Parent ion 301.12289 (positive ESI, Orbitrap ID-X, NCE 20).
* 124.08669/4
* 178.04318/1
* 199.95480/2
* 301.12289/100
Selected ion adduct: [M+H]+
Which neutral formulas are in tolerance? C10H21FN2O5S (+0.3 ppm), C14H16N6S (-0.3 ppm), C8H15F3N6O3 (-0.5 ppm), C11H14F2N6O2 (+3.3 ppm), C11H22F2N2OS2 (+4.8 ppm); 23 CHNOPSFCl formulas within 5 ppm
Deduce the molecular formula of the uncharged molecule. C14H16N6S
What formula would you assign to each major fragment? 124.08669 C6H10N3+
Annotation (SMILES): C1CN(c2nccn2C)CCN1c1nc2cnccc2s1
